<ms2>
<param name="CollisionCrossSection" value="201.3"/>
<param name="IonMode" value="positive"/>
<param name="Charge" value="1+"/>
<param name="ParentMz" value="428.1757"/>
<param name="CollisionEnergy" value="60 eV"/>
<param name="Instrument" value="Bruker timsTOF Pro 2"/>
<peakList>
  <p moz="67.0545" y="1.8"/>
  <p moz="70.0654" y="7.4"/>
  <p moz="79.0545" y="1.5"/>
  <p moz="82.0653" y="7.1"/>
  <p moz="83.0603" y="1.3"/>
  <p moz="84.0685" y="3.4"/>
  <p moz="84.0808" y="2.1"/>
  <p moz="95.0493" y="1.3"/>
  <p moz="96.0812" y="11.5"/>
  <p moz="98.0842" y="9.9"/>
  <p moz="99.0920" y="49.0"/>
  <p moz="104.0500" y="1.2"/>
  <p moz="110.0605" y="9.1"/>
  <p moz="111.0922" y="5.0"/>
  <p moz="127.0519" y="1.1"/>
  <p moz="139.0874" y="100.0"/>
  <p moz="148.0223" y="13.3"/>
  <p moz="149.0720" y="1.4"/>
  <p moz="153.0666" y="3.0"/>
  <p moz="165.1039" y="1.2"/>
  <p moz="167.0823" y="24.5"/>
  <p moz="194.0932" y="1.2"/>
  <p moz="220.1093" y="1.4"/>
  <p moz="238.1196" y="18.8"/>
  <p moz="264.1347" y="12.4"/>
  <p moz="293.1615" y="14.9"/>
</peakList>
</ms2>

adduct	[M+H]+
formula	C21H25N5O3S
groups	amide, imide, tertiary amine, urea, benzene ring, piperazine, thiazole
smiles	O=C(CN1C(=O)NC2(CCCC2)C1=O)N1CCN(Cc2nc3ccccc3s2)CC1
